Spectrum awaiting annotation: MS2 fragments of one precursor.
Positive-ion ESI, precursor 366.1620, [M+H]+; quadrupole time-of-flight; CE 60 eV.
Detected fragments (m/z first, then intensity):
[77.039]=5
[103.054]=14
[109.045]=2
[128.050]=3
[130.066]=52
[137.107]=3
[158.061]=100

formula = C21H20FN3O2
groups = amide; lactam; benzene ring; indole; aryl fluoride
smiles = Cc1[nH]c2ccccc2c1C(=O)NC1CCN(Cc2ccc(F)cc2)C1=O
name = N-{1-[(4-fluorophenyl)methyl]-2-oxopyrrolidin-3-yl}-2-methyl-1H-indole-3-carboxamide
